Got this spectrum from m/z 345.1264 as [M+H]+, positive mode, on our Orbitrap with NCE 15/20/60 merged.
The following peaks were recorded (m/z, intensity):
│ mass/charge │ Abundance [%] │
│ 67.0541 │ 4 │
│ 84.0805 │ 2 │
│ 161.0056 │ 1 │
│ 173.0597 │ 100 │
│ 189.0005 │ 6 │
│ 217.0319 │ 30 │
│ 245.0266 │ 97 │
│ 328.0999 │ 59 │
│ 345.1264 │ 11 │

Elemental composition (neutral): C18H20N2O3S. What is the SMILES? NC(CNC(=O)c1ccc(-c2ccc3c(c2)OCCO3)s1)C1CC1.
